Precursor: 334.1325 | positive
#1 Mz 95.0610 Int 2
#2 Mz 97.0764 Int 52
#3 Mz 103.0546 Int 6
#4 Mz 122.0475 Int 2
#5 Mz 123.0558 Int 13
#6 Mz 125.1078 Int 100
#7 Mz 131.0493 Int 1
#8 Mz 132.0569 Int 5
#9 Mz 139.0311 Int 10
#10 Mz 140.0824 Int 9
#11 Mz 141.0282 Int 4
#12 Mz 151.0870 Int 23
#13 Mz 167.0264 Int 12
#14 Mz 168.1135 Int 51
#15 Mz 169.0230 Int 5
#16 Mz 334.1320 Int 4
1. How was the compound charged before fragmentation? [M+H]+
2. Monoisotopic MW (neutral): 333.1244
3. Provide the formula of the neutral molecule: C17H20ClN3O2
4. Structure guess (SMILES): CCn1nc(C)c(C(=O)NC2CCOc3c(Cl)cccc32)c1C
5. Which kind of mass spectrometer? Bruker timsTOF Pro 2
6. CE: 40 eV
7. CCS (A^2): 186.0
